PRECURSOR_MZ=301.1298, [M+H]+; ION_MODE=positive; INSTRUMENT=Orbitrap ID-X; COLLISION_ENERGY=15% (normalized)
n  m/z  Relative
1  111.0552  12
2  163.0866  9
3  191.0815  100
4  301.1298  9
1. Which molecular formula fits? C15H16N4O3
2. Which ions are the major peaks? 191.0815 C10H11N2O2+, 163.0866 C9H11N2O+, 111.0552 C5H7N2O+
3. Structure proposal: CC(C(=O)Nc1ncccc1O)n1nc2c(cc1=O)CCC2
